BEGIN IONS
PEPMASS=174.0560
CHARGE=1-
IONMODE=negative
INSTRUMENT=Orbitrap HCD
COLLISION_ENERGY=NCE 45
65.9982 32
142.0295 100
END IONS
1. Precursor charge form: [M-H]-
2. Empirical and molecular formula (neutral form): C10H9NO2
3. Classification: Indoles and derivatives / Indolecarboxylic acids and derivatives
4. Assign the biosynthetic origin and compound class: Alkaloids / Tryptophan alkaloids / Simple indole alkaloids
5. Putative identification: Methyl indole-3-carboxylate
6. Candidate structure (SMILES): COC(=O)c1c[nH]c2ccccc12
7. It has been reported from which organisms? Aristolochia kaempferi, Aristolochia cucurbitifolia
